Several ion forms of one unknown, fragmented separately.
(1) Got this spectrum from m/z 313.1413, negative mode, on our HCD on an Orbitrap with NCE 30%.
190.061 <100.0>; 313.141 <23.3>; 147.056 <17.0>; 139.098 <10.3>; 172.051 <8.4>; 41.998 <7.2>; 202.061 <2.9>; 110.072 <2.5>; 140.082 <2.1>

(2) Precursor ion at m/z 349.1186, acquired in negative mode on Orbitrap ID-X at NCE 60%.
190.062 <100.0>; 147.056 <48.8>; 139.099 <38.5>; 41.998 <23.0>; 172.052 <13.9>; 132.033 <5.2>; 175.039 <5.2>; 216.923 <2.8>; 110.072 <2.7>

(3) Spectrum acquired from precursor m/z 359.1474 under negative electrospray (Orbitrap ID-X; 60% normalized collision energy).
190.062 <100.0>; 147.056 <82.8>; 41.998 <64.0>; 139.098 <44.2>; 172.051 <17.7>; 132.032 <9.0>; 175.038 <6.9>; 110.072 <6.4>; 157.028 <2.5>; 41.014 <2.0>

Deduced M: 314.1486 from 313.1413 as [M-H]-, 314.1492 from 349.1186 as [M+Cl]-, 314.1492 from 359.1474 as [M+HCOO]-.
1. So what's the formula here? C15H18N6O2
2. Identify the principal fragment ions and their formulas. from the [M+HCOO]- precursor, 190.062 C9H8N3O2-, 172.051 C9H6N3O-, 147.056 C8H7N2O-, 139.098 C6H11N4-, 41.998 CNO-
3. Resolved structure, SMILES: CC(C)c1n[nH]c(CNC(=O)c2ccc3[nH]c(=O)n(C)c3c2)n1
